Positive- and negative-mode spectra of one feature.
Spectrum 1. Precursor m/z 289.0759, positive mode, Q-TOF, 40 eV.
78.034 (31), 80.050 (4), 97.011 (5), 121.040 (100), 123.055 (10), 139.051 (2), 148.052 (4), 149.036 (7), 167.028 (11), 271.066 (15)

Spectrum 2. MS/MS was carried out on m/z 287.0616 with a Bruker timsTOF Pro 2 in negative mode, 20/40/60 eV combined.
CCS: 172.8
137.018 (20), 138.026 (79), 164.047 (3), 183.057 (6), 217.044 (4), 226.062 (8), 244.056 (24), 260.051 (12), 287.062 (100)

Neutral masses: 288.0686 from 289.0759 as [M+H]+, 288.0689 from 287.0616 as [M-H]-.
Q: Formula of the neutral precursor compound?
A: C13H12N4O2S
Q: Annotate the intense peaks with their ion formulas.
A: from the [M+H]+ precursor, 271.066 C13H11N4OS+, 167.028 C7H7N2OS+, 123.055 C6H7N2O+, 121.040 C6H5N2O+, 78.034 C5H4N+
Q: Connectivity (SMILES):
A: NC(=O)c1ccc(C(=O)Nc2nc3c(s2)CCC3)nc1
Q: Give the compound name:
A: N2-{4H,5H,6H-cyclopenta[d][1,3]thiazol-2-yl}pyridine-2,5-dicarboxamide
